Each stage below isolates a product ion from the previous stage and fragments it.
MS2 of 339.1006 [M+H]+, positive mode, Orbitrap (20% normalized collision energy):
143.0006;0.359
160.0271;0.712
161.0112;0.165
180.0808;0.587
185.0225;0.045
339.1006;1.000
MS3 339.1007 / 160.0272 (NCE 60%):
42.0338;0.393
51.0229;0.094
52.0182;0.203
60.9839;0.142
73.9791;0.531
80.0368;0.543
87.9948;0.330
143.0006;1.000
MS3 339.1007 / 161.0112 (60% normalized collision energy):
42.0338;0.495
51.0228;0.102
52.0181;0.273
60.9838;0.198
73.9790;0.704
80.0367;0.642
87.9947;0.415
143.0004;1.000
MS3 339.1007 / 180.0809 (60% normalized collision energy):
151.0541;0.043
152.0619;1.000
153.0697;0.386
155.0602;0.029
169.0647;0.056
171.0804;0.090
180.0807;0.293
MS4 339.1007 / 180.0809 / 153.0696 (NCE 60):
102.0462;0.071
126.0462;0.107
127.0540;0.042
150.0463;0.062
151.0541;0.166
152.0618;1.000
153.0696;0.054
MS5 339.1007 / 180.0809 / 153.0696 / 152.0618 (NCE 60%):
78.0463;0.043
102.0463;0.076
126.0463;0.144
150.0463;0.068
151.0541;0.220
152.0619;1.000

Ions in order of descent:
C18H16ClN4O+, minus C13H9N gives C5H7ClN3O+
C18H16ClN4O+, minus C5H6ClN3O gives C13H10N+, minus CHN gives C12H9+, minus H gives C12H8+
What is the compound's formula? C18H15ClN4O. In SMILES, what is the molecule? c1ccc2c3c(ccc(C=NNC(=O)c4nn(C)cc4Cl)c13)CC2. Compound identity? 4-chloro-N'-(1,2-dihydro-5-acenaphthylenylmethylene)-1-methyl-1H-pyrazole-3-carbohydrazide.
